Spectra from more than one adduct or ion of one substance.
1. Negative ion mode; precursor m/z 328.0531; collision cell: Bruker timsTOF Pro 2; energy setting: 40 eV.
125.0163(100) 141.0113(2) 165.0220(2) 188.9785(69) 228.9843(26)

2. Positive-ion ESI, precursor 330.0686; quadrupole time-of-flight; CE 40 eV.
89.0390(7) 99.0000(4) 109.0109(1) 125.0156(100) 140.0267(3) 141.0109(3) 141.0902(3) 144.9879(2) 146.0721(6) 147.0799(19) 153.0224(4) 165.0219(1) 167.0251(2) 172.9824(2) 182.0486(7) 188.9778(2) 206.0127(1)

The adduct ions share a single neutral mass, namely 329.0604 from 328.0531 as [M-H]-; 329.0613 from 330.0686 as [M+H]+.
{"formula": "C13H16ClN3O3S", "fragments": "from the [M-H]- precursor, 188.9785 C7H6ClO2S-, 125.0163 C7H6Cl-", "name": "N-(5-tert-butyl-1,2,4-oxadiazol-3-yl)-4-chloro-2-methylbenzene-1-sulfonamide", "smiles": "Cc1cc(Cl)ccc1S(=O)(=O)Nc1noc(C(C)(C)C)n1"}
